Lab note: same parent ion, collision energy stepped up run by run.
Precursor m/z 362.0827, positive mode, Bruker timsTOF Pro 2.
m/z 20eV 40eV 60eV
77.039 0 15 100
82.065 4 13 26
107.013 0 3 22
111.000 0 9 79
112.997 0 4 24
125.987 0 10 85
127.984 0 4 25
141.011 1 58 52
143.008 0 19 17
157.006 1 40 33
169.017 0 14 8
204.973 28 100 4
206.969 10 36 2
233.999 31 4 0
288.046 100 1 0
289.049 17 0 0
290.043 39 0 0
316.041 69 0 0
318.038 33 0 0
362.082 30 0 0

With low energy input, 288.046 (C12H15ClNO3S+) is the prominent product ion; with high energy input, 77.039 (C6H5+) is.
Identify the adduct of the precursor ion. [M+H]+
What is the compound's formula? C15H20ClNO5S
Please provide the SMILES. CCOC(=O)C1CCN(S(=O)(=O)c2ccc(Cl)c(OC)c2)CC1
